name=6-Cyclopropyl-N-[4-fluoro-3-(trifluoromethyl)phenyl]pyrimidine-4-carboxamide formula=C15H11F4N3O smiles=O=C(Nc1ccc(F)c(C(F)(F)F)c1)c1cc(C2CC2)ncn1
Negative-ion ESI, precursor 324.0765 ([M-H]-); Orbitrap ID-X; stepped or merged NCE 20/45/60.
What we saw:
over 30%: 204.0067 [C8H2F4NO-] / 324.0765 [C15H10F4N3O-]
5 to 30%: 41.9980 [CNO-] / 119.0608 [C7H7N2-] / 178.0276 [C7H4F4N-] / 184.0007 [C8HF3NO-]
up to 5%: 296.0799 [C14H10F4N3-]
